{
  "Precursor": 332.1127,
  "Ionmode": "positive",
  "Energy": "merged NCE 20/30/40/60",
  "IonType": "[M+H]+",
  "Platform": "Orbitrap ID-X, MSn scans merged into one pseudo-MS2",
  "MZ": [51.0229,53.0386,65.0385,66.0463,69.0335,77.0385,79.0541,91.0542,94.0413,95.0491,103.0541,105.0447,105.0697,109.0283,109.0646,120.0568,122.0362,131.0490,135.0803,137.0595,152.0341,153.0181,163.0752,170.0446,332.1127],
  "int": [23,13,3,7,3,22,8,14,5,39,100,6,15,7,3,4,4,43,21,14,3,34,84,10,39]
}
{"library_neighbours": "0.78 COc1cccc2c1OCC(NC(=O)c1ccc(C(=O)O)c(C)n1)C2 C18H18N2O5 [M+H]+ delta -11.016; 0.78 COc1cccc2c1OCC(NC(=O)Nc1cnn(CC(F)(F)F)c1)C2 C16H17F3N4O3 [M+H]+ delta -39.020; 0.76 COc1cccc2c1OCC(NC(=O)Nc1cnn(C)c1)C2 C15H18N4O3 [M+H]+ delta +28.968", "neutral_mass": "331.1056", "candidate_formulas": "C17H17NO6 (-0.5 ppm), C13H14ClN9 (-1.9 ppm), C10H17N7O4S (-2.6 ppm), C18H18FNO2S (+3.6 ppm); 32 CHNOPSFCl formulas within 5 ppm", "formula": "C17H17NO6", "fragments": "163.0752 C10H11O2+; 131.0490 C9H7O+; 103.0541 C8H7+", "smiles": "COc1cccc2c1OCC(NC(=O)c1cc(C)c(C(=O)O)o1)C2"}
